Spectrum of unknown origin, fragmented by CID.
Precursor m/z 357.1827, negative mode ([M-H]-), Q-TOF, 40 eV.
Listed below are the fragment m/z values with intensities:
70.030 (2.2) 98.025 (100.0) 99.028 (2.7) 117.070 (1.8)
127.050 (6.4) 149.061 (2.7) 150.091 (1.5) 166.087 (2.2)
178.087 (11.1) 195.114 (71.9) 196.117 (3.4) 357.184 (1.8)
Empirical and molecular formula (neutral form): C20H26N2O4
What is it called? 2-benzyl-3-[(1-cyclopentyl-5-oxopyrrolidin-3-yl)formamido]propanoic acid
Enter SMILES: O=C(O)C(CNC(=O)C1CC(=O)N(C2CCCC2)C1)Cc1ccccc1
